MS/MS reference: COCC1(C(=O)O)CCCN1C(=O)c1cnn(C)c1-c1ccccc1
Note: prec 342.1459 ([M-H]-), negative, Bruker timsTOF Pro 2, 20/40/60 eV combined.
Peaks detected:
x <- c(342.147, 266.131, 238.104, 225.103, 188.083, 186.067, 183.056, 182.049, 173.060, 172.052, 171.044, 169.041, 157.076, 155.060, 82.067, 80.051)
RelativeIntensity <- c(365, 461, 34, 24, 999, 53, 346, 102, 292, 247, 54, 50, 22, 40, 146, 48)
CCS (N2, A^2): 181.3
